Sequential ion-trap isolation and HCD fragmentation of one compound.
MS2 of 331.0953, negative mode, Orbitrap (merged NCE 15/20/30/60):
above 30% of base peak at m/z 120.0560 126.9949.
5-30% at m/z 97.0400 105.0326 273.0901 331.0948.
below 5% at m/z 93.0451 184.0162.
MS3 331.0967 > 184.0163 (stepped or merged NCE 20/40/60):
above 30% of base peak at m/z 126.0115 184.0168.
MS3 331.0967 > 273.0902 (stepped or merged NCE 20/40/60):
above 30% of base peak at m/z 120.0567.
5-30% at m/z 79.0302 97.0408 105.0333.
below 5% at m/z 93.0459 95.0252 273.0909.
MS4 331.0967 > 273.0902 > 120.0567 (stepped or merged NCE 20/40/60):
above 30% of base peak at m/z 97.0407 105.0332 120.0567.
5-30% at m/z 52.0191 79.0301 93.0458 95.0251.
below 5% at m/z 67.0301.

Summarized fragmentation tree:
C16H16ClN4O2- -(C8H9N3)-> C8H7ClNO2-
C16H16ClN4O2- -(C2H2O2)-> C14H14ClN4- -(C8H8ClN)-> C6H6N3-
ADDUCT: [M-H]-
FORMULA: C16H17ClN4O2
SMILES: Cc1cc2n(CCNC(=O)COc3ccc(Cl)cc3)ccn2n1
